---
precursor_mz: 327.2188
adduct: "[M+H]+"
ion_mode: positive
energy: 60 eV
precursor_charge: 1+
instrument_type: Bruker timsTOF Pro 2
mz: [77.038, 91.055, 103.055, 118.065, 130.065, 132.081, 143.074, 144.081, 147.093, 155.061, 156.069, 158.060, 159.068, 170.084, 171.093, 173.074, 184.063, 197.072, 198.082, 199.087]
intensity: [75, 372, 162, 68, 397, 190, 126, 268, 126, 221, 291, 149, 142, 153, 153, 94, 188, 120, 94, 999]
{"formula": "C19H26N4O", "rdbe": "9", "groups": "amide, tertiary amine, benzene ring, pyrazole", "smiles": "CCN1CCCN(C(=O)c2cnn(-c3ccccc3C)c2C)CC1", "name": "1-ethyl-4-[5-methyl-1-(2-methylphenyl)-1H-pyrazole-4-carbonyl]-1,4-diazepane"}
